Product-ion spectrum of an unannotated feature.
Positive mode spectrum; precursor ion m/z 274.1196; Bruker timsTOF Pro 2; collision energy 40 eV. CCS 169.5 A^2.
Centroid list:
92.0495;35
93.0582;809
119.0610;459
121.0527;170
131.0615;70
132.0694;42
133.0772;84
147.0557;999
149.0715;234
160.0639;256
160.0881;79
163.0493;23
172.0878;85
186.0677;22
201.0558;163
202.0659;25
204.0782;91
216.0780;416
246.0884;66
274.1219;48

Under [M+H]+, neutral M equals 274.1196 - 1.0073 = 273.1123 Da.
10 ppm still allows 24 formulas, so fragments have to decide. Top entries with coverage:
C7H21ClN5O2P +0.7 ppm, 79%
C14H15N3O3 +3.6 ppm, 100%
C12H12FN7 -5.5 ppm, 83%
C8H16N7O2P +7.4 ppm, 99%
C9H13F2N7O -9.7 ppm, 86%
In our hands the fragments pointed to C14H15N3O3: +3.6 ppm, RDBE 9.
Key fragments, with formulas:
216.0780 C11H10N3O2+, loss of C3H6O
160.0639 C9H8N2O+, loss of C5H8NO2
147.0557 C8H7N2O+, loss of C6H9NO2
119.0610 C7H7N2+, loss of C7H9NO3
93.0582 C6H7N+, loss of C8H9N2O3
These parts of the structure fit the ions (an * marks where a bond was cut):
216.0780 *CN(*)C(=O)c1coc(-c2ccnc(C)c2)n1
160.0639 *c1coc(-c2ccnc(C)c2)n1
147.0557 *c1cc(-c2nc(*)co2)ccn1
93.0582 *c1ccnc(C)c1
This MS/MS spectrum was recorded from Cc1cc(-c2nc(C(=O)N3CCC3CO)co2)ccn1, which has the formula C14H15N3O3.
